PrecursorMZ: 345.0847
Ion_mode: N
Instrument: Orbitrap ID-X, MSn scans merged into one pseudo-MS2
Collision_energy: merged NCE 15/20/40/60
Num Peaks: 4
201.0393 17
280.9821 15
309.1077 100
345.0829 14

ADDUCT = [M+Cl]-
CANDIDATE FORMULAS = C13H13F3N6 (-0.3 ppm), C9H19ClN6O4 (-1.1 ppm), C10H19F5N2OS (+4.8 ppm); 20 CHNOPSFCl formulas within 5 ppm
FORMULA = C13H13F3N6
PRECURSOR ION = C13H13ClF3N6-
FRAGMENTS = 309.1077 C13H12F3N6-, 201.0393 C7H4F3N4-
SMILES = Cn1cc(CCNc2nccn3nc(C(F)(F)F)cc23)cn1
